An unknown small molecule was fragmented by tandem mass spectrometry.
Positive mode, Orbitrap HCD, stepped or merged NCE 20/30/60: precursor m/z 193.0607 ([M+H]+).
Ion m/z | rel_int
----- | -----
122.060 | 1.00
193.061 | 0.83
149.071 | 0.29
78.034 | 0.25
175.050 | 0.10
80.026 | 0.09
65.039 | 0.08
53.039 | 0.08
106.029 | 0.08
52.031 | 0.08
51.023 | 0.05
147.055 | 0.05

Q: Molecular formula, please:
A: C9H8N2O3
Q: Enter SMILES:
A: COc1ccc2c(C(=O)O)cnn2c1
